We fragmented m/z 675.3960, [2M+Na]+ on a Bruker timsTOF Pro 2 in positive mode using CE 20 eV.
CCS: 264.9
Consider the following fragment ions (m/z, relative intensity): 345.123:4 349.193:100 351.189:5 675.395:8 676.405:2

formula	C17H30N2O2S
